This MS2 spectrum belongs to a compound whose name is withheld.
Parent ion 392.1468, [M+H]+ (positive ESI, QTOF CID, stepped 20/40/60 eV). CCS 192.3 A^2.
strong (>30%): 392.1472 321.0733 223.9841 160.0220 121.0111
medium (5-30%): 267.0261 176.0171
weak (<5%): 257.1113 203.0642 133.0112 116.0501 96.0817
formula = C19H25N3O2S2
smiles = O=S(=O)(c1csc(-c2ccccc2)n1)N1CCCC(N2CCCC2)CC1
